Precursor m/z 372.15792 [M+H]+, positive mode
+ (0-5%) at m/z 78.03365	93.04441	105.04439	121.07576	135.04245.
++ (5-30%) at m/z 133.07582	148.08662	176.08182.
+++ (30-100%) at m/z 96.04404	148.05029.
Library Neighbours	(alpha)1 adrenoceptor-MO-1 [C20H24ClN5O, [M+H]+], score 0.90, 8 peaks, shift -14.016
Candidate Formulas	C19H22ClN5O (-1.7 ppm), C16H25N3O5S (-2.3 ppm), C22H23F2NS (-3.5 ppm), C16H31ClFNOS2 (-3.6 ppm), C12H21N9O3S (+4.9 ppm); 40 CHNOPSFCl formulas within 5 ppm
Formula	C19H22ClN5O
Precursor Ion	C19H23ClN5O+
Fragments	176.08182 C9H10N3O+; 148.08662 C8H10N3+; 148.05029 C7H6N3O+; 133.07582 C8H9N2+
Rdbe	11
Class	Piperazines
Groups	tertiary amine; aniline nitrogen; benzene ring; pyridine; piperazine; aryl chloride
Smiles	O=c1n(CCCN2CCN(c3cccc(Cl)c3)CC2)nc2ccccn12
Name	trazodone
Instrument	Orbitrap ID-X
Collision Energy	NCE 60%
